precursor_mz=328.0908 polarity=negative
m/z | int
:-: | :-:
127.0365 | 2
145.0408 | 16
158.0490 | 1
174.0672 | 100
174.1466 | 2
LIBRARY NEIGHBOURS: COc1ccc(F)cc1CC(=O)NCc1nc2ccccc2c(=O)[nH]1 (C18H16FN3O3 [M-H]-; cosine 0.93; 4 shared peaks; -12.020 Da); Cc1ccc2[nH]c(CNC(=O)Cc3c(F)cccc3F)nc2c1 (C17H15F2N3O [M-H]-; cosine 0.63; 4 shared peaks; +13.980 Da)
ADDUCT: [M-H]-
FORMULA: C17H13F2N3O2
FRAGMENTS: 174.0672 C9H8N3O-; 145.0408 C8H5N2O-
SMILES: O=C(Cc1ccc(F)c(F)c1)NCc1nc2ccccc2c(=O)[nH]1
INSTRUMENT: Bruker timsTOF Pro 2
COLLISION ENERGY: 40 eV
CCS: 177.3
